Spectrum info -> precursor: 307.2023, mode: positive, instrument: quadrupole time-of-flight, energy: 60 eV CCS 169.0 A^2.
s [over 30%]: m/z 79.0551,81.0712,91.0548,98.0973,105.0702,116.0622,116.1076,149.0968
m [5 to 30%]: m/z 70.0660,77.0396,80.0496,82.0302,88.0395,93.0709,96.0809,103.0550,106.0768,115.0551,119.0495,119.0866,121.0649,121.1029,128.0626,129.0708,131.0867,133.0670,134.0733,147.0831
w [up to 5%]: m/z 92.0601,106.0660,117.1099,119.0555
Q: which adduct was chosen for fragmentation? [M+H]+
What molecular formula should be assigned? C17H26N2O3
Assigned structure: Cc1cc(CCNC(=O)N2CCCC(CO)C2)cc(C)c1O
